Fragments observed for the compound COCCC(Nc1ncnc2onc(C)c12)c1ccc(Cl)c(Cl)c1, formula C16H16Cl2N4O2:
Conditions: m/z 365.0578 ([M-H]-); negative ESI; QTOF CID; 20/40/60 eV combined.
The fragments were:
365.0580/100
338.0464/6
333.0304/6
305.0006/42
290.9843/6
278.9971/4
270.0307/5
161.0468/10
149.0465/24
148.0391/37
147.0314/4
106.0403/6
Collision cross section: 185.5
